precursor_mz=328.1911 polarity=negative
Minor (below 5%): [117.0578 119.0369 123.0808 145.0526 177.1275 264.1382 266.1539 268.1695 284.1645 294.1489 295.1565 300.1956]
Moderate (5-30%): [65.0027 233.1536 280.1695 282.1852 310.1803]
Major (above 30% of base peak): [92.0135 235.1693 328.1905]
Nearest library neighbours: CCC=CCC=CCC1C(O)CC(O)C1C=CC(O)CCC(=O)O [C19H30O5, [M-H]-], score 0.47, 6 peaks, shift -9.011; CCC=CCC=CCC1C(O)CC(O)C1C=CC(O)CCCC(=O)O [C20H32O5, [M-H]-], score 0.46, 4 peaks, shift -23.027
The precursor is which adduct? [M-H]-
Suggest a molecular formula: C20H27NO3
Determine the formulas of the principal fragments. 282.1852 C19H24NO-; 235.1693 C15H23O2-; 233.1536 C15H21O2-; 92.0135 C5H2NO-; 65.0027 C4HO-
Assigned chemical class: Estrane steroids
Functional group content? alcohol; nitrile; epoxide; steroid-type tetracycle
Can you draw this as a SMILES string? CC12CCC3C(CCC45OC4C(O)=C(C#N)CC35C)C1CCC2O
Identify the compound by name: Trilostane
Instrument: Orbitrap ID-X
Collision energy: 45% (normalized)
